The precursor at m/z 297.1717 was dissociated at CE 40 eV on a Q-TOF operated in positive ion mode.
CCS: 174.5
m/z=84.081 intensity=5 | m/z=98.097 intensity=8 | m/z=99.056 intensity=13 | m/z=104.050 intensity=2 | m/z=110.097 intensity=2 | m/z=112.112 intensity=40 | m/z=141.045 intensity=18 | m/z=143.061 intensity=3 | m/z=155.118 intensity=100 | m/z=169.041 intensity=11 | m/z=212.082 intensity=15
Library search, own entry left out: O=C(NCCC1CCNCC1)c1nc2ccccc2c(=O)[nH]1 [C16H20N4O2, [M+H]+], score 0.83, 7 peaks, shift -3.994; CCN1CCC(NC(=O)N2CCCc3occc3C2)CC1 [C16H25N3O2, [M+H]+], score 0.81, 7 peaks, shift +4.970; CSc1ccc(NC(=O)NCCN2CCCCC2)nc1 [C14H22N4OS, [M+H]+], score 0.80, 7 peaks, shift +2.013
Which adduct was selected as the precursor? [M+H]+
Possible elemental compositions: C17H20N4O (+2.4 ppm), C17H28S2 (+4.0 ppm), C12H26FN2O3P (-7.0 ppm); 21 CHNOPSFCl formulas within 10 ppm
What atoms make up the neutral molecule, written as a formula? C17H20N4O
Any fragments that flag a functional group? 84.081 = tetrahydropyridinium (piperidine type)
Determine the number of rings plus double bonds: 10
Structural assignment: N#Cc1nc(-c2ccccc2)oc1NCCN1CCCCC1
